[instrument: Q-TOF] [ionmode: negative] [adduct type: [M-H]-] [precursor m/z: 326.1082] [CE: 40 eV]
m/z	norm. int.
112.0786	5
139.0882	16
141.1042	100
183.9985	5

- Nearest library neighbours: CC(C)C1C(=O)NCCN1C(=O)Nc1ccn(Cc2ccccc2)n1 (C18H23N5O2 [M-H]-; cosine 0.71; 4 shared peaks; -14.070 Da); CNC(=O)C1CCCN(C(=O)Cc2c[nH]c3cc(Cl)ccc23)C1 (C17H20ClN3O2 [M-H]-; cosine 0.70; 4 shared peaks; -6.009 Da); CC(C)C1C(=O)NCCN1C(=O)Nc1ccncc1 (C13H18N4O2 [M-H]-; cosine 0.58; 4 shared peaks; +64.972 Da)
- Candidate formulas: C15H19ClFN3O2 (+1.5 ppm), C14H19FN3O3P (+2.0 ppm), C21H14FN3 (-5.2 ppm); 46 CHNOPSFCl formulas within 10 ppm
- Provide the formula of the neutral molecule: C15H19ClFN3O2
- Give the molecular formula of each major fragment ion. 141.1042 C7H13N2O-; 139.0882 C7H11N2O-; 112.0786 C6H10NO-
- Functional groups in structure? amide; urea; benzene ring; piperidine; aryl fluoride; aryl chloride
- Compound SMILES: CC(=O)NC1CCN(C(=O)NCc2ccc(F)c(Cl)c2)CC1
